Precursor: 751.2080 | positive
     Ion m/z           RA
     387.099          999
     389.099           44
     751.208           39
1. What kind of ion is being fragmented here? [2M+Na]+
2. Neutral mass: 364.1093
3. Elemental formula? C17H20N2O5S
4. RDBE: 9
5. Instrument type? Bruker timsTOF Pro 2
6. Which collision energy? 20 eV
7. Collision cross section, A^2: 266.4
